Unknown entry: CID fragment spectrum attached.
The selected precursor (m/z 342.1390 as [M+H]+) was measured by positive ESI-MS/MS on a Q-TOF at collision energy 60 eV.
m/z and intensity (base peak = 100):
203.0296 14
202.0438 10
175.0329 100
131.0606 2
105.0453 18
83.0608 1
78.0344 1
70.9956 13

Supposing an [M+H]+ ion, M works out to 342.1390 - 1.0073 = 341.1317 Da.
Formula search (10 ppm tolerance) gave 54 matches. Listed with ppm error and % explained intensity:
C14H20FN5O2S -1.3 ppm, 100%
C17H19N5OS +2.0 ppm, 100%
C12H14F3N9 -2.1 ppm, 92%
C15H24N3O2PS -2.8 ppm, 100%
C16H24ClN3OS -3.3 ppm, 93%
Tie-break: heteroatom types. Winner C17H19N5OS (+2.0 ppm, RDBE 11); runner-up C14H20FN5O2S needs more element kinds.
How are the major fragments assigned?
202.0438 C10H8N3S+, loss of C7H12N2O
175.0329 C9H7N2S+, loss of C8H13N3O
105.0453 C6H5N2+, loss of C11H15N3OS
Annotated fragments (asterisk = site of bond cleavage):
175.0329 *Cc1csc(-c2ccccn2)n1
105.0453 *CCCn1ccnc1*
The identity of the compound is c1cn(CCCNC(=O)Cc2csc(-c3ccccn3)n2)c(C)n1, formula C17H19N5OS.
